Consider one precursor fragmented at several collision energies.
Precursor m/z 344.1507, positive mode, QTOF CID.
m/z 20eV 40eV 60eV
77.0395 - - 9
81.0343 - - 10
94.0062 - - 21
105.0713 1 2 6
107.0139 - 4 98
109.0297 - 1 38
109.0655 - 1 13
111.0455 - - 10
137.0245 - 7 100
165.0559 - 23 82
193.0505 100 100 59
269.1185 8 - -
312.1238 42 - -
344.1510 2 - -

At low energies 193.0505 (C10H9O4+) dominates the spectrum; 137.0245 (C7H5O3+) does so at high energies.
{"adduct": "[M+H]+", "fragments": "312.1238 C18H18NO4+; 193.0505 C10H9O4+; 165.0559 C9H9O3+; 137.0245 C7H5O3+; 109.0655 C7H9O+; 109.0297 C6H5O2+; 107.0139 C6H3O2+", "formula": "C19H21NO5", "smiles": "COCc1ccccc1CNC(=O)c1cc(OC)c2c(c1)OCCO2"}
